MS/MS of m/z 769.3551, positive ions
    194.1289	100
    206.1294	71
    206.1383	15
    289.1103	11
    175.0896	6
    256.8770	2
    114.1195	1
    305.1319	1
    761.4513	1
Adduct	[2M+H]+
Formula	C19H24N6OS
Groups	lactam; thiophene; pyrazole; pyrimidine
Smiles	CCc1cc2c(NCC3CC(=O)N(C)C3c3cnn(C)c3C)ncnc2s1
Instrument	Bruker timsTOF Pro 2
Collision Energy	60 eV
Ccs	277.8
